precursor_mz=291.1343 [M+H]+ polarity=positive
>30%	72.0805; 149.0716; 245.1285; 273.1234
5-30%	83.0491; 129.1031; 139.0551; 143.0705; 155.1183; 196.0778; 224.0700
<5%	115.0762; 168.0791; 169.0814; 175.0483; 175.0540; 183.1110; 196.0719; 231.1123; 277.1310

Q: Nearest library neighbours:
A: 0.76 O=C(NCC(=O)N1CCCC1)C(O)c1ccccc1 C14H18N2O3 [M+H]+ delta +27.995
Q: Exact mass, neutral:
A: 290.1267
Q: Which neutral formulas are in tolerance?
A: C15H18N2O4 (+1.3 ppm), C10H21F3N2O2S (-1.9 ppm), C13H20F2N2OS (+2.0 ppm), C11H22F3O3P (+4.0 ppm), C16H19FN2S (+5.9 ppm); 28 CHNOPSFCl formulas within 10 ppm
Q: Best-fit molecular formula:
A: C15H18N2O4
Q: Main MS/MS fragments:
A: 273.1234 C15H17N2O3+, 245.1285 C14H17N2O2+, 149.0716 C8H9N2O+, 83.0491 C5H7O+, 72.0805 C4H10N+
Q: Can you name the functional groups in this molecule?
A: carboxylic acid, amide, methoxy, nitrile, benzene ring
Q: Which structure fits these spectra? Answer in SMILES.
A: C(C)(C)(CC(=O)O)CC(=O)Nc1cc(C#N)ccc1OC
Q: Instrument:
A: Bruker timsTOF Pro 2
Q: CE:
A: 20 eV
Q: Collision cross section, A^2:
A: 172.8
